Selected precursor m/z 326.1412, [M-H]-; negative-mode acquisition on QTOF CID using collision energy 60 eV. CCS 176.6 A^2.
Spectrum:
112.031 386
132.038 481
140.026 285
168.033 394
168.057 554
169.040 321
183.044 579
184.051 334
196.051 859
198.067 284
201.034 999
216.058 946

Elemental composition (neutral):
C17H18FN5O
Give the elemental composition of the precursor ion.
C17H17FN5O-
Formula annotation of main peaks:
216.058 C11H7FN3O-; 196.051 C11H6N3O-; 183.044 C10H5N3O-
Elucidated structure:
CCn1cc(CN(C)C(=O)c2c[nH]nc2-c2ccccc2F)cn1
